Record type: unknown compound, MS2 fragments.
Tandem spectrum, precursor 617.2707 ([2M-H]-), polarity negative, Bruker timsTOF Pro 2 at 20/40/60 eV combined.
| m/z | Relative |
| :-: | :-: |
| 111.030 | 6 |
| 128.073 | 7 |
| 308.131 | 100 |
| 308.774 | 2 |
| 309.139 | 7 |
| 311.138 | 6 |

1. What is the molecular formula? C16H20FNO4
2. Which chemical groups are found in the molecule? carboxylic acid; amide; benzene ring; pyrrolidine; aryl fluoride
3. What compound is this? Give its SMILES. C(=O)(CCCOc1cccc(F)c1)N1CCC(C)(C(=O)O)C1
